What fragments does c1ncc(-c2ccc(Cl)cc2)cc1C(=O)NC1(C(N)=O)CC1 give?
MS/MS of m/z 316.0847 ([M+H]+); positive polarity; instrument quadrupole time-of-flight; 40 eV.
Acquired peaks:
154.0655 (9); 188.0267 (16); 189.0344 (100); 193.0894 (2); 215.0376 (5);
216.0215 (7); 218.0380 (5); 228.0555 (3); 243.0324 (43); 271.0637 (60)
